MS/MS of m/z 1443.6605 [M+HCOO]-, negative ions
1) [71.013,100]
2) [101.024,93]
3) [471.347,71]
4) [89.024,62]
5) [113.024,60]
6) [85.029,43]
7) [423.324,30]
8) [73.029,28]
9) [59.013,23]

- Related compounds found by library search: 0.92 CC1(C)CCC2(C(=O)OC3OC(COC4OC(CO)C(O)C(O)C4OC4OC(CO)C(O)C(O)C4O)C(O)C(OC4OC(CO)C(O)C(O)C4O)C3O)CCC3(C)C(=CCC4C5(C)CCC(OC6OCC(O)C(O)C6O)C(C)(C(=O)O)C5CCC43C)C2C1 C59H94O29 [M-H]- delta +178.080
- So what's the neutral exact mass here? 1398.6667
- Which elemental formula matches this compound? C65H106O32
- Which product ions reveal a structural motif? 113.024 = hexuronic-acid or hexose ring fragment; 59.013 = acetate or sugar cross-ring ion
- Likely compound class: Lipids and lipid-like molecules > Prenol lipids
- What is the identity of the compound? Macranthoidin B
- Inferred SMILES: CC1OC(OC2C(OC3CCC4(C)C(CCC5(C)C4CC=C4C6CC(C)(C)CCC6(C(=O)OC6OC(COC7OC(CO)C(O)C(O)C7O)C(O)C(O)C6O)CCC45C)C3(C)CO)OCC(O)C2O)C(O)C(OC2OC(CO)C(OC3OC(CO)C(O)C(O)C3O)C(O)C2O)C1O
- Instrument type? Orbitrap ID-X
- CE: NCE 15/20/60 merged
